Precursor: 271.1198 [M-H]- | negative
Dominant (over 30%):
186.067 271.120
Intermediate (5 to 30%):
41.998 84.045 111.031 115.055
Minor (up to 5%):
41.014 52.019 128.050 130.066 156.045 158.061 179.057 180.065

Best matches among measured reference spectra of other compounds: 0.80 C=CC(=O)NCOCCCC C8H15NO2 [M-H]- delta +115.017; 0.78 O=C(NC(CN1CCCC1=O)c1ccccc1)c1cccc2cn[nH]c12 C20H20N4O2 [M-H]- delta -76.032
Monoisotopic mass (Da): 272.1273
Candidate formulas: C10H21FO7 (-0.2 ppm), C14H16N4O2 (-0.9 ppm), C6H18ClFN8O (-2.0 ppm), C9H16F4N4O (+3.9 ppm), C9H19F3N4S (-4.3 ppm); 11 CHNOPSFCl formulas within 5 ppm
Predicted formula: C14H16N4O2
Diagnostic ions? 41.998 = cyanate
Report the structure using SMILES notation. O=C(NC(Cc1ccccc1)c1n[nH]c(=O)[nH]1)C1CC1
Instrument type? Orbitrap ID-X
CE: stepped or merged NCE 20/30/60
